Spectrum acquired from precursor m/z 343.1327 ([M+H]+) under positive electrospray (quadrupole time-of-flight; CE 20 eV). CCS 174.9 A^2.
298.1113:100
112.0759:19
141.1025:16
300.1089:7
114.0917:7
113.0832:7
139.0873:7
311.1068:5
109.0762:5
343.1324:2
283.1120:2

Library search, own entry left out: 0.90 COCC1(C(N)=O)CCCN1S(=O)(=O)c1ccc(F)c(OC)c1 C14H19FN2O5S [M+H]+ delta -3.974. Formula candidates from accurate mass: C15H22N2O5S (+1.4 ppm), C17H19N4O2P (+2.5 ppm), C14H25F2O3PS (+7.1 ppm); 75 CHNOPSFCl formulas within 10 ppm. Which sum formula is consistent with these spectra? C15H22N2O5S. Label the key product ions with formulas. 298.1113 C14H20NO4S+; 141.1025 C7H13N2O+; 114.0917 C6H12NO+; 113.0832 C6H11NO+; 112.0759 C6H10NO+. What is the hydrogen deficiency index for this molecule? 6. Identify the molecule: 2-(methoxymethyl)-1-[3-(methoxymethyl)benzenesulfonyl]pyrrolidine-2-carboxamide. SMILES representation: O=S(=O)(c1cccc(COC)c1)N1CCCC1(COC)C(N)=O.
